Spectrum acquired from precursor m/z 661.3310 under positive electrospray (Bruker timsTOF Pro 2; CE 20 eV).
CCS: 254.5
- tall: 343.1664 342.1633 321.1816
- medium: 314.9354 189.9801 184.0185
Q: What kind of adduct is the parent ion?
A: [2M+Na]+
Q: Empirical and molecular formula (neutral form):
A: C17H25N3OS
Q: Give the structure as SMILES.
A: C=CCN1CCC(NC(=O)N(Cc2cccs2)C2CC2)CC1
